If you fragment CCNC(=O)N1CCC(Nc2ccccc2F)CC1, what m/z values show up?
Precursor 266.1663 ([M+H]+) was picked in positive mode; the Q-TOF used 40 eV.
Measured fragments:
82.0652:3 = C5H8N+,84.0814:83 = C5H10N+,95.0304:3 = C6H4F+,109.0460:2 = C7H6F+,110.0534:3,118.0663:3,122.0409:82 = C7H5FN+,124.0562:10 = C7H7FN+,130.0662:6,135.0480:5 = C8H6FN+,136.0568:11 = C8H7FN+,137.0641:20 = C8H8FN+,148.0554:8 = C9H7FN+,150.0721:85 = C9H9FN+,155.1186:2 = C8H15N2O+,164.0507:5,176.0873:12 = C11H11FN+,193.0779:100 = C10H10FN2O+
Collision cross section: 158.3
